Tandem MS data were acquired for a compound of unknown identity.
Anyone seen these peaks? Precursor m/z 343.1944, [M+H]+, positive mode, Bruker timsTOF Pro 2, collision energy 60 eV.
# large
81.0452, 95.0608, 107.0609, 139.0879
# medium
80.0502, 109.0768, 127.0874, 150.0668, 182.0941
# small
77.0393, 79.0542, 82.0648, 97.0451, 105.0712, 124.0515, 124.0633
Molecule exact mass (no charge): 342.1867. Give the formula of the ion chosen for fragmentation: C16H25F2N4O2+. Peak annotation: 107.0609 C6H7N2+; 95.0608 C5H7N2+; 81.0452 C4H5N2+. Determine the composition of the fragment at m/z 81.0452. C4H5N2+. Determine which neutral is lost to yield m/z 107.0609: C10H18F2N2O2. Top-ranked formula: C16H24F2N4O2. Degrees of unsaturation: 6. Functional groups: methoxy; urea; pyrazole. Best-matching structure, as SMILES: COCCn1cc(CNC(=O)NC2CCC3(CC2)CC3(F)F)cn1. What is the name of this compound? 3-{1,1-difluorospiro[2.5]octan-6-yl}-1-{[1-(2-methoxyethyl)-1H-pyrazol-4-yl]methyl}urea.
